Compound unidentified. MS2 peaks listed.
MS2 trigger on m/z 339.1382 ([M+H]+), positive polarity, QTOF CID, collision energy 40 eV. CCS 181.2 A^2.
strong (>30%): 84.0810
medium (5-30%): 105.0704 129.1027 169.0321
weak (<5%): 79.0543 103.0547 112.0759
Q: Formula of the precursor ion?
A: C16H23N2O4S+
Q: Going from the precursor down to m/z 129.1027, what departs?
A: C10H10O3S
Q: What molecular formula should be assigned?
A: C16H22N2O4S
Q: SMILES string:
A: Cc1ccc(S(=O)(=O)CC(=O)NC2CCCCNC2=O)cc1C
